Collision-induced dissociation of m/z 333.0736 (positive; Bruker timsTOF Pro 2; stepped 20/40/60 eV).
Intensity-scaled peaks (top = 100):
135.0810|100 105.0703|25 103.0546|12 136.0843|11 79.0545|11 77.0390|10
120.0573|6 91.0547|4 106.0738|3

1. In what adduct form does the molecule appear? [M+H]+
2. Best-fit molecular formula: C16H16N2O2S2
3. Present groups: methoxy, thioether, benzene ring, thiophene, pyrimidine
4. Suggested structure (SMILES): COc1ccc(CCSc2nc3ccsc3c(=O)n2C)cc1
